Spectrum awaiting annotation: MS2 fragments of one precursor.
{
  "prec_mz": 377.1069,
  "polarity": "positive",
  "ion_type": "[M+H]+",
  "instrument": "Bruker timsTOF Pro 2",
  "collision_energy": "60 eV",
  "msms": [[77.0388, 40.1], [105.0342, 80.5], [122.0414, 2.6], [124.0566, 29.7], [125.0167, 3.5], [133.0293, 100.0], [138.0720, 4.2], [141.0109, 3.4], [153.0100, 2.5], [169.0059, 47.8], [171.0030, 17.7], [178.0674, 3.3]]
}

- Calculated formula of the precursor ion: C19H19ClFN2O3+
- What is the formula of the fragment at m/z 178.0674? C10H9FNO+
- Marker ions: 77.0388 = phenyl
- Formula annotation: C19H18ClFN2O3
- Candidate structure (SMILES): CN(Cc1cccc(C(=O)O)c1Cl)C1CCN(c2ccccc2F)C1=O
